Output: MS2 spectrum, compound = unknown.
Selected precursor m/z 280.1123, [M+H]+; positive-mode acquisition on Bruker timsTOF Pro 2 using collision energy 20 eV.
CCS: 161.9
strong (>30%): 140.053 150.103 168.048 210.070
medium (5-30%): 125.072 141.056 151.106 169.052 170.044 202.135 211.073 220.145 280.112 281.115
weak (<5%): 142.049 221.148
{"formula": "C13H17N3O2S", "groups": "thiazole", "smiles": "CCCc1nc(Cn2c3c(sc2=O)CCCC3)no1", "name": "3-[(5-propyl-1,2,4-oxadiazol-3-yl)methyl]-2,3,4,5,6,7-hexahydro-1,3-benzothiazol-2-one"}
